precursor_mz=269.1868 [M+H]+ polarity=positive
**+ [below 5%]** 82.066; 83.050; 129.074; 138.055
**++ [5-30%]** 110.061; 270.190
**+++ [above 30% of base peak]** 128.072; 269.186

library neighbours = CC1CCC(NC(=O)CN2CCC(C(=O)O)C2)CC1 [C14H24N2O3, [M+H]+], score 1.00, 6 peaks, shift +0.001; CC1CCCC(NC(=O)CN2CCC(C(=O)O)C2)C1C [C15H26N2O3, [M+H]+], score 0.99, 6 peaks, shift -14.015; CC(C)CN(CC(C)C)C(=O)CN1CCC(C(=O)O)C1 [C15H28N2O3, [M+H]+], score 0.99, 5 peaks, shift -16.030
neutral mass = 268.1787
formula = C14H24N2O3
smiles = CC1CCCCC1NC(=O)CN1CCC(C(=O)O)C1
instrument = Bruker timsTOF Pro 2
collision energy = 20/40/60 eV combined
ccs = 169.8
